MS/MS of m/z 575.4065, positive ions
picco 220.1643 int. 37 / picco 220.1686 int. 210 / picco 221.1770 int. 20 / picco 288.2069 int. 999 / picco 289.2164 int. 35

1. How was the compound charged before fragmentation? [2M+H]+
2. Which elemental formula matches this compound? C17H25N3O
3. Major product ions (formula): 288.2069 C17H26N3O+; 220.1686 C14H22NO+
4. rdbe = 7
5. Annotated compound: N-[3-(1H-imidazol-1-yl)propyl]adamantane-1-carboxamide
6. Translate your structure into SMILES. O=C(NCCCn1ccnc1)C12CC3CC(CC(C3)C1)C2
7. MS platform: Bruker timsTOF Pro 2
8. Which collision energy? 40 eV
9. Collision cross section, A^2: 249.6
